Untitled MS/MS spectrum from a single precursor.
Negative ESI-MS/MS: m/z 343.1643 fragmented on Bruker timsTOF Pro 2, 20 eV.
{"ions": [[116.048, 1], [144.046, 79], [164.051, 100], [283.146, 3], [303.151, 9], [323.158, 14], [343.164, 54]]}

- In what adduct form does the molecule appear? [M-H]-
- Monoisotopic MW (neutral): 344.1712
- Elemental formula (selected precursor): C17H22F3N2O2-
- Product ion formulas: 323.158 C17H21F2N2O2-; 303.151 C17H20FN2O2-; 164.051 C9H7FNO-; 144.046 C9H6NO-
- Peak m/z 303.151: C17H20FN2O2-
- Precursor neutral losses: FH (hydrogen fluoride) to 323.158
- So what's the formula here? C17H23F3N2O2
- How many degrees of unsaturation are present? 6
- Substructures: amide; tertiary amine; benzene ring; piperidine; trifluoromethyl
- Molecular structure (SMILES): Cc1ccc(NC(=O)C2CCN(C)C(C)C2)c(OCC(F)(F)F)c1
